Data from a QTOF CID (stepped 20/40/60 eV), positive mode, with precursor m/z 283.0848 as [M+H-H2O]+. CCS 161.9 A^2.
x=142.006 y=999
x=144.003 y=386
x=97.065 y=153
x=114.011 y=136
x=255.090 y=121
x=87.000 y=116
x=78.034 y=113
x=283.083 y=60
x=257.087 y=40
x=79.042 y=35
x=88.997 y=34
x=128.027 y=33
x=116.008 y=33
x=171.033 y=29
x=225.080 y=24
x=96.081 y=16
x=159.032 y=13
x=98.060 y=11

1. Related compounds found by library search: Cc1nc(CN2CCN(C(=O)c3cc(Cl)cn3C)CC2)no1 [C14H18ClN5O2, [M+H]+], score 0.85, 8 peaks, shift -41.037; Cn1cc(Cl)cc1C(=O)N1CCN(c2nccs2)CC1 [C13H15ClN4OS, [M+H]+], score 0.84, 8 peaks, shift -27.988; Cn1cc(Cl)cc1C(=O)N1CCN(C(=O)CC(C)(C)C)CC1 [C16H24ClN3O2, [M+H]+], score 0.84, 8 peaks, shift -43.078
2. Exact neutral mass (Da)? 300.0877
3. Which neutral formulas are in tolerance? C13H17ClN2O4 (+1.3 ppm), C14H12F4N2O (-1.6 ppm), C13H18Cl2N4 (-9.2 ppm); 49 CHNOPSFCl formulas within 10 ppm
4. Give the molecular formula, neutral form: C13H17ClN2O4
5. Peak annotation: 255.090 C12H16ClN2O2+; 142.006 C6H5ClNO+; 114.011 C5H5ClN+; 97.065 C6H9O+; 79.042 C5H5N+; 78.034 C5H4N+
6. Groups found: carboxylic acid, amide, aryl chloride
7. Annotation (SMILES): Cn1cc(Cl)cc1C(=O)NCC1(C(=O)O)CCOCC1
